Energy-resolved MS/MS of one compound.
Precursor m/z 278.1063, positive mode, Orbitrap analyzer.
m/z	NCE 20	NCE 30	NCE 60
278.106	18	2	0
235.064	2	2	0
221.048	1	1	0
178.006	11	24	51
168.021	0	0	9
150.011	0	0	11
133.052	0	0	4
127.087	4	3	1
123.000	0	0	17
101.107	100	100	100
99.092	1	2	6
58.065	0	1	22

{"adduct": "[M+H]+", "fragments": "178.006 C9H5ClNO+, 150.011 C8H5ClN+, 101.107 C5H13N2+, 58.065 C3H8N+", "formula": "C14H16ClN3O", "smiles": "CN1CCN(C(=O)c2cc3cc(Cl)ccc3[nH]2)CC1"}
